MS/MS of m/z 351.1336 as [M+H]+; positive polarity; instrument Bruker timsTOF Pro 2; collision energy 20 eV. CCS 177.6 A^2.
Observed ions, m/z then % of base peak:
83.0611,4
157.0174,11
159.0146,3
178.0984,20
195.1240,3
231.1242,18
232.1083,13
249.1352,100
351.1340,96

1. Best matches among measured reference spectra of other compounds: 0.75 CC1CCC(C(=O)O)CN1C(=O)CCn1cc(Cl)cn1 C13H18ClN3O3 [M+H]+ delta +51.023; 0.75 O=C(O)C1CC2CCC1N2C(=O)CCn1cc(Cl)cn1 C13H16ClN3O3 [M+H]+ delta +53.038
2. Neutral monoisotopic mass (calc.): 350.1258
3. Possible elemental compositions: C15H19ClN6O2 (+1.5 ppm), C14H26ClF3O2S (-8.8 ppm), C15H24ClFN2O2S (+9.2 ppm); 88 CHNOPSFCl formulas within 10 ppm
4. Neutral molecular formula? C15H19ClN6O2
5. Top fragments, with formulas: 249.1352 C12H17N4O2+; 232.1083 C12H14N3O2+; 231.1242 C12H15N4O+; 178.0984 C9H12N3O+; 157.0174 C6H6ClN2O+; 83.0611 C4H7N2+
6. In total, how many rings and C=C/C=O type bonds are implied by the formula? 9
7. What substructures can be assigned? amide, lactam, imidazole, pyrazole, aryl chloride
8. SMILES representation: Cn1ccnc1C1NC(=O)CCC1NC(=O)CCn1cc(Cl)cn1
